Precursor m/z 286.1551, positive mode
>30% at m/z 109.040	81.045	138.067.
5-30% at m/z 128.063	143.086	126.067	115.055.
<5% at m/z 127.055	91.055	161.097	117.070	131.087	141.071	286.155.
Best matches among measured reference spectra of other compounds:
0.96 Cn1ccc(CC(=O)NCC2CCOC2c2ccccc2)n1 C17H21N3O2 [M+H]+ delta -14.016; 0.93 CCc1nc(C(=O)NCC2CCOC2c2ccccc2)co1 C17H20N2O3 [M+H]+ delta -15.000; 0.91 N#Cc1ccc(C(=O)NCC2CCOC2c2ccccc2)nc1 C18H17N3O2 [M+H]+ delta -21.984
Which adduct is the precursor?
[M+H]+
Calc. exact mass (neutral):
285.1477
Candidate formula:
C16H19N3O2
For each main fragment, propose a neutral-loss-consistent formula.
138.067 C6H8N3O+; 109.040 C5H5N2O+; 81.045 C4H5N2+
Do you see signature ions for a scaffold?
91.055 = benzyl/tropylium
Inferred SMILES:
C1CC(CNC(=O)Cc2ccn[nH]2)C(c2ccccc2)O1
Which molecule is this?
N-{[(2R,3S)-2-phenyloxolan-3-yl]methyl}-2-(1H-pyrazol-5-yl)acetamide
Instrument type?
Bruker timsTOF Pro 2
CE:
20/40/60 eV combined
Collision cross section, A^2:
168.2
